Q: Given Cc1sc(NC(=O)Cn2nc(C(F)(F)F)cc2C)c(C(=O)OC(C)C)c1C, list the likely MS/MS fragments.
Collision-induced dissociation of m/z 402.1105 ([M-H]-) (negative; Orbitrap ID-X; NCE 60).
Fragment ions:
68.995 39 CF3-
119.024 33
123.036 16 C6H4FN2-
136.022 14
143.042 100
149.032 71
152.017 75
189.027 16
